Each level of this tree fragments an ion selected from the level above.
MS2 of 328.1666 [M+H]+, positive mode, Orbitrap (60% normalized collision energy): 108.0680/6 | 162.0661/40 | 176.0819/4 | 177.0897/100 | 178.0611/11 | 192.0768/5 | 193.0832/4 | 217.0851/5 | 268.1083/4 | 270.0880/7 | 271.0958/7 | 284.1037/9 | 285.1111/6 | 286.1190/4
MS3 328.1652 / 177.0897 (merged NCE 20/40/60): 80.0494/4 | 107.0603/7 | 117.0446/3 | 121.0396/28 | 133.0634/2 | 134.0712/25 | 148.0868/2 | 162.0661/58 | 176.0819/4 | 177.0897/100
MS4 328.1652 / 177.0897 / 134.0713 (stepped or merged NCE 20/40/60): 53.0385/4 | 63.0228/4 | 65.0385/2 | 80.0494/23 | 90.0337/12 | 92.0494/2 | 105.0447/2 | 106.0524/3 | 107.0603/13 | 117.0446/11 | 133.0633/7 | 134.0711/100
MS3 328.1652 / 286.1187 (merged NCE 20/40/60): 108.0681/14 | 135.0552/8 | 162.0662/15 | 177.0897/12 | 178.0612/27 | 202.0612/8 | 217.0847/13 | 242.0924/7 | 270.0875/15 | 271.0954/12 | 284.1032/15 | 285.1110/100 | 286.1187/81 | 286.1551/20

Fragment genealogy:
C18H22N3O3+, minus C9H11O2 gives C9H11N3O+, minus C2H3O gives C7H8N3+
C18H22N3O3+, minus C3H6 gives C15H16N3O3+
{"formula": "C18H21N3O3", "smiles": "CCCOc1cccc(Oc2cc3c(cc2N)n(C)c(=O)n3C)c1"}
